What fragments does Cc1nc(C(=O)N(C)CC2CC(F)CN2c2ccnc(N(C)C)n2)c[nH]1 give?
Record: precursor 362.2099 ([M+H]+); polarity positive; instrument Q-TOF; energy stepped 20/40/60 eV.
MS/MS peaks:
mz <- c(96.081, 109.040, 122.072, 151.098, 203.130, 223.136, 254.177, 362.210)
intensity <- c(83, 254, 180, 44, 386, 660, 335, 1000)
label <- c("C6H10N+", "C5H5N2O+", NA, "C7H11N4+", NA, "C11H16FN4+", "C12H21FN5+", "C17H25FN7O+")
CCS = 190.2
